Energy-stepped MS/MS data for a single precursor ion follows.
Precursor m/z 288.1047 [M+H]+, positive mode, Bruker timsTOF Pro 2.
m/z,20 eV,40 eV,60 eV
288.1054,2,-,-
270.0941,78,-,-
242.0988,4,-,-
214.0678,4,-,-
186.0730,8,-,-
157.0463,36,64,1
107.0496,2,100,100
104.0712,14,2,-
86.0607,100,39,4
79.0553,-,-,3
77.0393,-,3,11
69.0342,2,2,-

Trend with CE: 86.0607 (C4H8NO+) dominant early, 107.0496 (C7H7O+) dominant late.
Write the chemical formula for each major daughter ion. 270.0941 C13H14F2NO3+; 157.0463 C8H7F2O+; 107.0496 C7H7O+; 104.0712 C4H10NO2+; 86.0607 C4H8NO+
Which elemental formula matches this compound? C13H15F2NO4
Canonical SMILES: CC(CNC(=O)Cc1ccc(OC(F)F)cc1)C(=O)O
